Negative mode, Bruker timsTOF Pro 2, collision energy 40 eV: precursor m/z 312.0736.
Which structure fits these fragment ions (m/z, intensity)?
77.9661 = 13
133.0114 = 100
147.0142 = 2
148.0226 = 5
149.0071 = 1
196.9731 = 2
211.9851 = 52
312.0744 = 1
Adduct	[M-H]-
Precursor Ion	C14H18NO3S2-
Formula	C14H19NO3S2
Groups	alcohol, sulfonamide, benzene ring, thiophene
Smiles	CC(C)C(C)(O)CNS(=O)(=O)c1cc2ccccc2s1
